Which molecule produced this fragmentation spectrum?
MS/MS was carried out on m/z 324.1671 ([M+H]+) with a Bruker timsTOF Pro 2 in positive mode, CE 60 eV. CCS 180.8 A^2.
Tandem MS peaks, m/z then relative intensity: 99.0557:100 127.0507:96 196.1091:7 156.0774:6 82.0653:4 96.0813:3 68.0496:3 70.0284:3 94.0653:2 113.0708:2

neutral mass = 323.1594
precursor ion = C14H22N5O4+
fragments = 196.1091 C9H14N3O2+, 156.0774 C6H10N3O2+, 127.0507 C5H7N2O2+, 99.0557 C4H7N2O+, 82.0653 C5H8N+
formula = C14H21N5O4
rdbe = 7
groups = imide, alcohol, tertiary amine, urea, pyrrolidine, pyrazole
smiles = CCn1cc(OC2CN(CCN3C(=O)CNC3=O)CC2O)cn1
